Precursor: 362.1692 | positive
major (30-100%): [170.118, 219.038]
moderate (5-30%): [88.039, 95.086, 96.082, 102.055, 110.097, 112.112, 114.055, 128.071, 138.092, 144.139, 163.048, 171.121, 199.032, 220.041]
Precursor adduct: [M+H]+
Predicted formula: C16H22F3N3O3
What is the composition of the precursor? C16H23F3N3O3+
Any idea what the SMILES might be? COCC1(C)CCN(C(=O)Nc2cccn(CC(F)(F)F)c2=O)CC1
Which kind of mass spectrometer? Bruker timsTOF Pro 2
Energy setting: 40 eV
Collision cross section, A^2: 183.0
